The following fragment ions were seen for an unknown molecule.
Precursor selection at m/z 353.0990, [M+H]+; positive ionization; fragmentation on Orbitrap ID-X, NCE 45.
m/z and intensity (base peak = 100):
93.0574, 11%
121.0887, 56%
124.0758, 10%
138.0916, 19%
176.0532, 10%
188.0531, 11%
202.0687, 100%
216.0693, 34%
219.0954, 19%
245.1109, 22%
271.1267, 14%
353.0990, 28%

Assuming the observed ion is [M+H]+, M is 353.0990 - 1.0073 = 352.0917 Da.
Mass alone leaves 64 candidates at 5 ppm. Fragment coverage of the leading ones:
C16H20N2O3S2 +0.5 ppm, 100%
C9H17F4N4O4P -1.8 ppm, 95%
C9H18ClN8O3P -3.1 ppm, 89%
C11H15F3N6O2S -3.4 ppm, 95%
m/z 271.1267 -> C16H19N2S+ (from C16H20N2O3S2); no match within C9H17F4N4O4P.
Note: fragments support C16H20N2O3S2 best. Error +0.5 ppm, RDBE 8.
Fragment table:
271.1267 C16H19N2S+, loss of H2O3S
245.1109 C14H17N2S+, loss of C2H4O3S
219.0954 C12H15N2S+, loss of C4H6O3S
216.0693 C9H14NO3S+, loss of C7H7NS
202.0687 C12H12NS+, loss of C4H9NO3S
138.0916 C8H12NO+, loss of C8H9NO2S2
121.0887 C8H11N+, loss of C8H10NO3S2
Identified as O=S1(=O)CC(O)C(N2CCC(c3nc4ccccc4s3)CC2)C1 (molecular formula C16H20N2O3S2).
